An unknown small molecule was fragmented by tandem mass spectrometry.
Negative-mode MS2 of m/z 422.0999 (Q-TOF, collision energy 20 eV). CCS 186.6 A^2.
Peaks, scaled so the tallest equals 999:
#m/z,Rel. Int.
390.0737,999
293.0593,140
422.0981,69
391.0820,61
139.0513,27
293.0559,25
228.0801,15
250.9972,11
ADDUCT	[M-H]-
FORMULA	C16H20F3N3O5S
SMILES	COC(=O)NC(C)C(=O)N1CCN(S(=O)(=O)c2cccc(C(F)(F)F)c2)CC1
